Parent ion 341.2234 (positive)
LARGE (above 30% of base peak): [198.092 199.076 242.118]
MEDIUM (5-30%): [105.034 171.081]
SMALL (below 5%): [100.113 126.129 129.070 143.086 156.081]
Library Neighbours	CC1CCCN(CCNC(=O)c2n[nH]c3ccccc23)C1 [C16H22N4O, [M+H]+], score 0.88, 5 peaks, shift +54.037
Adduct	[M+H]+
Formula	C21H28N2O2
Fragments	242.118 C15H16NO2+, 199.076 C13H11O2+, 198.092 C13H12NO+
Smiles	Cc1oc(-c2ccccc2)c(C(=O)NCCN2CCCCC2C)c1C
Instrument	Bruker timsTOF Pro 2
Collision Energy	40 eV
Ccs	186.2
